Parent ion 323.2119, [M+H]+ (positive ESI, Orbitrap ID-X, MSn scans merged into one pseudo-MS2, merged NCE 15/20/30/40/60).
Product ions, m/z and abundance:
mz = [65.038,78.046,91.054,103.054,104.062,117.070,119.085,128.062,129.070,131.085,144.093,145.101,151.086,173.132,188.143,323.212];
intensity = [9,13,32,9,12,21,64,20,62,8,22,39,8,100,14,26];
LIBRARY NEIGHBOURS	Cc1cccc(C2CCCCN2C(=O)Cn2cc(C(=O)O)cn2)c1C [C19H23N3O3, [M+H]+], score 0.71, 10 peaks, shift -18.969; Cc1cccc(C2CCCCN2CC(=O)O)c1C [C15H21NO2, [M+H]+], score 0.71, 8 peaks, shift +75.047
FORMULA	C21H26N2O
PRECURSOR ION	C21H27N2O+
FRAGMENTS	188.143 C13H18N+, 173.132 C13H17+, 145.101 C11H13+, 144.093 C11H12+, 129.070 C10H9+, 119.085 C9H11+, 117.070 C9H9+, 91.054 C7H7+
SMILES	CCc1ccc(CC(C)(C)C=NNC(=O)Cc2ccccc2)cc1
